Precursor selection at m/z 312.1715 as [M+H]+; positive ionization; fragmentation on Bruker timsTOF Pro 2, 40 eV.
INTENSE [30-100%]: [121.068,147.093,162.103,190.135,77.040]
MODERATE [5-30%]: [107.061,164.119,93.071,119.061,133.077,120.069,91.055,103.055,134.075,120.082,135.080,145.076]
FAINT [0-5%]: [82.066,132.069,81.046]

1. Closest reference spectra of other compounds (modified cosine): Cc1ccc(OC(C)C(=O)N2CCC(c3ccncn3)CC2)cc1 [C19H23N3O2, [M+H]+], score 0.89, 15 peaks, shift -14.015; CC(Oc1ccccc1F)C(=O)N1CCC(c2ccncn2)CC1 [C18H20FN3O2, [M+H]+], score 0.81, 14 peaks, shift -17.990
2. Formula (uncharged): C18H21N3O2
3. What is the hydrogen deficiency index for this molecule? 10
4. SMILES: CC(Oc1ccccc1)C(=O)N1CCC(c2ccncn2)CC1
5. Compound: 2-phenoxy-1-[4-(pyrimidin-4-yl)piperidin-1-yl]propan-1-one
